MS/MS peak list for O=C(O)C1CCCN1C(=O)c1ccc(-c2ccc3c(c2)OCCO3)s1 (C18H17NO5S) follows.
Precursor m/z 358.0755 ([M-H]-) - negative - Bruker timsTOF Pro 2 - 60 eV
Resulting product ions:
strong (>30%): 217.033 189.001
medium (5-30%): 191.018 187.019 161.005 129.033 101.039
weak (<5%): 154.029
Collision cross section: 205.7
